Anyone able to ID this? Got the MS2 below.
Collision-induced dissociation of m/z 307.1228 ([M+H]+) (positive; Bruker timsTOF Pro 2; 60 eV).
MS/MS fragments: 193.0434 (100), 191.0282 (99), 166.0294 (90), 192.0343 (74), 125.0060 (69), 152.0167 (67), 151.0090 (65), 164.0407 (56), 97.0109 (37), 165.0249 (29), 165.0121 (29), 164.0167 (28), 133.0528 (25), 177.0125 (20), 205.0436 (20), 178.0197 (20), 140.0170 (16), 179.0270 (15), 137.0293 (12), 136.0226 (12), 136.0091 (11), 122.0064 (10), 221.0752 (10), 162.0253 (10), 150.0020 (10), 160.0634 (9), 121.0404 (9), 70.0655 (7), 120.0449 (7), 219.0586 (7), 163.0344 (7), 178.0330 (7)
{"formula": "C14H18N4O2S", "smiles": "CCOc1ccc2nc(N3CCN(C(N)=O)CC3)sc2c1"}
